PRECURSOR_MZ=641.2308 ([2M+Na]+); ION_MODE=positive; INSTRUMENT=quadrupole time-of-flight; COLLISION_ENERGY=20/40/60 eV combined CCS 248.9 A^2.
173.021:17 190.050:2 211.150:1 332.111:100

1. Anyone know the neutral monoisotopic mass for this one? 309.1212
2. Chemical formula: C15H19NO6
3. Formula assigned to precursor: C30H38N2NaO12+
4. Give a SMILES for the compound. COc1cccc(C(=O)NC2(CC(=O)O)CCOCC2)c1O
